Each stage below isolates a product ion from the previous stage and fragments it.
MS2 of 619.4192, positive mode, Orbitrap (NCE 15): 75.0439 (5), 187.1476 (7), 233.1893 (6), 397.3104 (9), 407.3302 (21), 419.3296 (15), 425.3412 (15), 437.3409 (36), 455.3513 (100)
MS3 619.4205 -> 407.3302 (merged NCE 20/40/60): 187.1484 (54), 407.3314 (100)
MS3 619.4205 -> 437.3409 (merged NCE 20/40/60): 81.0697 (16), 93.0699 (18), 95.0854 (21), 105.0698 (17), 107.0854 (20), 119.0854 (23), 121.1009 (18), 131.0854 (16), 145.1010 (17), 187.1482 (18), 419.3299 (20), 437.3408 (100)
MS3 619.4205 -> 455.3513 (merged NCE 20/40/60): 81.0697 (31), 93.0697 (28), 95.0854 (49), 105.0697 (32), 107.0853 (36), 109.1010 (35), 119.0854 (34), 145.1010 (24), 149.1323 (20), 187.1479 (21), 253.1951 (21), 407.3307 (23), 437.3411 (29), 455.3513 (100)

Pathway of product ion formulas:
C36H59O8+ -(C7H16O7)-> C29H43O+
C36H59O8+ -(C6H14O6)-> C30H45O2+
C36H59O8+ -(C6H12O5)-> C30H47O3+
Q: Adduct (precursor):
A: [M+H]+
Q: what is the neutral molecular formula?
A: C36H58O8
Q: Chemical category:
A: Lipids and lipid-like molecules / Prenol lipids
Q: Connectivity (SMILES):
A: CC1OC(OC2CCC3(C)C(CCC4(C)C3C=CC35OCC6(CCC(C)(C)CC63)C(O)CC45C)C2(C)CO)C(O)C(O)C1O
